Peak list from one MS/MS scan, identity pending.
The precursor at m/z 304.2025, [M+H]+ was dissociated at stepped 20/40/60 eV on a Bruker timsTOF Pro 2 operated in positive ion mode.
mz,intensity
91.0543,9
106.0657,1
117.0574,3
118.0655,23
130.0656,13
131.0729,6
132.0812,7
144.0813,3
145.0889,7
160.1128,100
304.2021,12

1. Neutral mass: 303.1947
2. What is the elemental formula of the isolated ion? C17H26N3O2+
3. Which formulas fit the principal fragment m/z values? 160.1128 C11H14N+, 132.0812 C9H10N+, 130.0656 C9H8N+, 118.0655 C8H8N+, 91.0543 C7H7+
4. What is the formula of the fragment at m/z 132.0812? C9H10N+
5. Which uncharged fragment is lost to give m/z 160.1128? C6H12N2O2
6. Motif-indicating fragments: 91.0543 = benzyl/tropylium
7. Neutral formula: C17H25N3O2
8. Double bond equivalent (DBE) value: 7
9. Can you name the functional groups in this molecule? amide; aniline nitrogen; benzene ring
10. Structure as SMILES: CCNC(=O)CNC(=O)CCN1c2ccccc2CCC1C
